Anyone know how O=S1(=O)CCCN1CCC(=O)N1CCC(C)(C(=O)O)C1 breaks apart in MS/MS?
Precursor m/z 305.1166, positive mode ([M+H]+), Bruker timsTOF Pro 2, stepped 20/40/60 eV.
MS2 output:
84.081|0.16 C5H10N+ / 112.076|0.07 C6H10NO+ / 130.087|0.26 C6H12NO2+ / 134.027|0.32 C4H8NO2S+ / 184.097|0.07 C9H14NO3+ / 259.111|0.19 C11H19N2O3S+ / 305.117|1.00 C12H21N2O5S+
